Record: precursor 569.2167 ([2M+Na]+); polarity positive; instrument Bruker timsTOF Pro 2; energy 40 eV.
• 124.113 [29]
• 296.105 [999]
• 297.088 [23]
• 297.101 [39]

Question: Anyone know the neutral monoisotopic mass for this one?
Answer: 273.1147
Question: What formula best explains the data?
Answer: C11H19N3O3S
Question: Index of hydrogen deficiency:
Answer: 4
Question: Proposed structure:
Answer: CC(C)c1nc(S(=O)(=O)N(CCO)C2CC2)c[nH]1
